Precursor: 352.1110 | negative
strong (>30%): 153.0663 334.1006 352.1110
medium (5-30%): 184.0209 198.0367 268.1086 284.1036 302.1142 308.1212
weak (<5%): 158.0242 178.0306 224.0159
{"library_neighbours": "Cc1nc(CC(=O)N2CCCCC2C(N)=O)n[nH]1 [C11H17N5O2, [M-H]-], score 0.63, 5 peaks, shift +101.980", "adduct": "[M-H]-", "candidate_formulas": "C16H17F2N3O4 (-1.2 ppm), C11H23N5O4S2 (-2.5 ppm), C15H20F4NO2P (+4.2 ppm), C10H21FN7O2PS (-4.6 ppm); 42 CHNOPSFCl formulas within 5 ppm", "formula": "C16H17F2N3O4", "rdbe": "9", "groups": "amide, lactam, benzene ring", "smiles": "NC(=O)C1(NC(=O)CN2C(=O)C(F)(F)Oc3ccccc32)CCCC1", "instrument": "Orbitrap ID-X", "collision_energy": "NCE 20"}
